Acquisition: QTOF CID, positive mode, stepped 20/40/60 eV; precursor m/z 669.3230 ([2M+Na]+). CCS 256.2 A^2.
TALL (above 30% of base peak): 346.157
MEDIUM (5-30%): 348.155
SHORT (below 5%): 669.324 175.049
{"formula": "C16H25N3O2S"}
